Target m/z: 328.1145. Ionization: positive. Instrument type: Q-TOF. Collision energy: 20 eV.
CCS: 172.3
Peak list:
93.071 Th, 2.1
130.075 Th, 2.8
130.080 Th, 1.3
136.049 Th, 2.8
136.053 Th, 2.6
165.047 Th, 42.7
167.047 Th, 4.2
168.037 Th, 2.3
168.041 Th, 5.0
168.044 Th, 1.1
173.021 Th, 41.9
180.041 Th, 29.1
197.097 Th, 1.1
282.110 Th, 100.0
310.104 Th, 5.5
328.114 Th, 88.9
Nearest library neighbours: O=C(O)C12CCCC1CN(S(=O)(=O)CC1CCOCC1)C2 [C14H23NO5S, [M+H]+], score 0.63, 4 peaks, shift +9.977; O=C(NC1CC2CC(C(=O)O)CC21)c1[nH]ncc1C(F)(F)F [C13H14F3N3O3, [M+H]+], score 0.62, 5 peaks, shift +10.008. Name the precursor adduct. [M+H]+. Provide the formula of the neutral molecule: C16H16F3NO3. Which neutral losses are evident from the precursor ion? H2O (water) to 310.104; CH2O2 (formic acid (or H2O + CO)) to 282.110. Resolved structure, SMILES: O=C(c1ccc(C(F)F)cc1F)N1CCC2(C(=O)O)CCCC12. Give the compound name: rac-(3aR,6aS)-1-[4-(difluoromethyl)-2-fluorobenzoyl]-octahydrocyclopenta[b]pyrrole-3a-carboxylic acid.
